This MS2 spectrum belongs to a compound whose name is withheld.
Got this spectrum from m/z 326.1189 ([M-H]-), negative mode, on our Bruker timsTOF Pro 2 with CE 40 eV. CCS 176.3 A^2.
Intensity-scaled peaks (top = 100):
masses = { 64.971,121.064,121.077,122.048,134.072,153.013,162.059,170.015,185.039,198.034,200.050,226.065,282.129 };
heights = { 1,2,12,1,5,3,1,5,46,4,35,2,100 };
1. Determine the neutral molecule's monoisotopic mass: 327.1253
2. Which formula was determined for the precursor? C14H20N3O4S-
3. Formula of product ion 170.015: C6H6N2O2S-
4. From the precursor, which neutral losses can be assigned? CO2 (carbon dioxide) to 282.129
5. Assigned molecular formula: C14H21N3O4S
6. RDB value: 6
7. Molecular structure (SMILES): N1(S(=O)(=O)c2ccc(N(C)C)nc2)CCCCC1CC(=O)O
8. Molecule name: 2-(1-{[6-(dimethylamino)pyridin-3-yl]sulfonyl}piperidin-2-yl)acetic acid
